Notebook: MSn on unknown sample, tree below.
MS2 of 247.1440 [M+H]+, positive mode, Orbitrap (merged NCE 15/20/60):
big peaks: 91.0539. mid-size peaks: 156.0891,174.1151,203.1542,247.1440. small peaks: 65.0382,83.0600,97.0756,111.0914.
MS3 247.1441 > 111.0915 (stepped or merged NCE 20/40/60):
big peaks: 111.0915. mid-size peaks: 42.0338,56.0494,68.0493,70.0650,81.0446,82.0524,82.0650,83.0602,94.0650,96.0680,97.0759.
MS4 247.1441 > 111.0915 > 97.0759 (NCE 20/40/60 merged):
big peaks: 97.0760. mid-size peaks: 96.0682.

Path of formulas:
C14H19N2O2+ -(C8H8O2)-> C6H11N2+ -(CH2)-> C5H9N2+
Formula: C14H18N2O2
Smiles: O=C(OCc1ccccc1)N1CCNC2(CC2)C1
